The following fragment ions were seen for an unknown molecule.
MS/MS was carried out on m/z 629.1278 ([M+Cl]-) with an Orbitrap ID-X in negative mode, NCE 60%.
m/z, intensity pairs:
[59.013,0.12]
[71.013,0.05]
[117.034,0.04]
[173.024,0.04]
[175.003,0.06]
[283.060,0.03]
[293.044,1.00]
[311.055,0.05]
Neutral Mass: 594.1585
Precursor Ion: C27H30ClO15-
Fragments: 71.013 C3H3O2-, 59.013 C2H3O2-
Formula: C27H30O15
Rdbe: 13
Class: Flavonoids / Flavonoid glycosides
Np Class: Shikimates and Phenylpropanoids > Flavonoids
Groups: phenol, alcohol, benzene ring
Smiles: O=c1cc(-c2ccc(O)cc2)oc2c(C3OC(CO)C(O)C(O)C3O)c(O)c(C3OC(CO)C(O)C(O)C3O)c(O)c12
Name: Vicenin 2
Reported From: Passiflora incarnata, Citrus reticulata, Citrus deliciosa, among others
